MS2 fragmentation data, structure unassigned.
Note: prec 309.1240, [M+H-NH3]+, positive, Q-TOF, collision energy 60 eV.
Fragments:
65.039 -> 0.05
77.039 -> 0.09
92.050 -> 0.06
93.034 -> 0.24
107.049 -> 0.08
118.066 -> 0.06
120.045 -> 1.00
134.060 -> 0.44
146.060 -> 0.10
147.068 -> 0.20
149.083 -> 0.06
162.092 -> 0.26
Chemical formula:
C18H19N3O3
Structure, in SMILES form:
CC1CN(CC(=O)Nc2ccccc2C(N)=O)c2ccccc2O1
